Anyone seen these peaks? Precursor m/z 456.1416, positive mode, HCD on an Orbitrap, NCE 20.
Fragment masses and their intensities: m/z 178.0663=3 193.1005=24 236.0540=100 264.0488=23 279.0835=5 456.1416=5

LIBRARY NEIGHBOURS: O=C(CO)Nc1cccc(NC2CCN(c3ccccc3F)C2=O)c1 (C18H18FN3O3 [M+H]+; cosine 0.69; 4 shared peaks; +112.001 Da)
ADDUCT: [M+H]+
FORMULA: C20H26FN3O4S2
FRAGMENTS: 264.0488 C13H11FNO2S+; 236.0540 C12H11FNOS+; 193.1005 C7H17N2O2S+; 178.0663 C10H9FNO+
RDBE: 9
SMILES: CS(=O)(=O)NCC1CCCCN1C(=O)C1CSC2(c3ccc(F)cc3)CCC(=O)N12
